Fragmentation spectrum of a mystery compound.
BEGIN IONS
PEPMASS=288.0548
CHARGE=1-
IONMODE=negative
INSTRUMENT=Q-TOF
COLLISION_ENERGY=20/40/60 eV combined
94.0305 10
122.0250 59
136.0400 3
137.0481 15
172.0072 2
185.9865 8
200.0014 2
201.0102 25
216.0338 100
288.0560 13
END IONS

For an [M-H]- ion, the uncharged species has mass 288.0548 + 1.0073 = 289.0621 Da.
44 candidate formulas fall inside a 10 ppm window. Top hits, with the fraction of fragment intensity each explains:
C11H15NO6S +0.2 ppm, 100%
C14H12ClN3O2 +0.9 ppm, 100%
C13H12N3O3P +1.6 ppm, 100%
C11H12FNO7 +7.9 ppm, 100%
Fragments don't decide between C11H15NO6S and C14H12ClN3O2 here. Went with C11H15NO6S (+0.2 ppm, RDBE 5).
Top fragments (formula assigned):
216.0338 C8H10NO4S-, loss of C3H4O2
201.0102 C7H7NO4S-, loss of C4H7O2
Substructure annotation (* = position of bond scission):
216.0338 *NS(=O)(=O)c1ccc(OC)c(OC)c1
Assigned: 3-(3,4-dimethoxybenzenesulfonamido)propanoic acid / C11H15NO6S / COc1ccc(S(=O)(=O)NCCC(=O)O)cc1OC
